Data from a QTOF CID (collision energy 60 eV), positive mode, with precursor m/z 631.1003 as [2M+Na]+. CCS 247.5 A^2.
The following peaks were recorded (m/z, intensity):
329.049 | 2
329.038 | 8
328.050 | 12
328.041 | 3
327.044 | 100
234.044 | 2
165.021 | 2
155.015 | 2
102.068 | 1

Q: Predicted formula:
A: C11H16N2O4S2
Q: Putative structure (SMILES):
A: c1(COC)nc(C(=O)NC2(C)CCS(=O)(=O)C2)cs1
